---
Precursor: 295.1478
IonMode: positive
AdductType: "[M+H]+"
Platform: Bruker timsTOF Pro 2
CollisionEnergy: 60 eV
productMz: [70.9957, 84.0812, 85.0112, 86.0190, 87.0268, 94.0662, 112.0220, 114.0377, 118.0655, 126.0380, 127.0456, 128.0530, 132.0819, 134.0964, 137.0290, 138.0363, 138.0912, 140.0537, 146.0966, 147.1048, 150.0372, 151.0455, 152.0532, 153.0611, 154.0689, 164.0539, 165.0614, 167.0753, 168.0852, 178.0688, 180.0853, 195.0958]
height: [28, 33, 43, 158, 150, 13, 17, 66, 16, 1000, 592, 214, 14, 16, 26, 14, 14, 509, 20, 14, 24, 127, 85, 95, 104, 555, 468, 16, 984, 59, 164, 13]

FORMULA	C15H22N2O2S
NAME	3-(4,5-dimethyl-1,3-thiazol-2-yl)-1-(oxolane-3-carbonyl)piperidine
SMILES	Cc1nc(C2CCCN(C(=O)C3CCOC3)C2)sc1C
